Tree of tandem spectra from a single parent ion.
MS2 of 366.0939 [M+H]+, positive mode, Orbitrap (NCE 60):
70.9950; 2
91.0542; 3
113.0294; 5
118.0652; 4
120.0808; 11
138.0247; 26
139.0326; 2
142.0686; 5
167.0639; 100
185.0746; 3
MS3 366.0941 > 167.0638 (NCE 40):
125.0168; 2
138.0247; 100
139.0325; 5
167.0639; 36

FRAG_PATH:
C16H20N3O3S2+ -(C8H9NO3S)-> C8H11N2S+
- Formula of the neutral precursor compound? C16H19N3O3S2
- Proposed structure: n1c(CCC)sc(C(=O)NS(=O)(=O)N2CCc3ccccc32)c1C
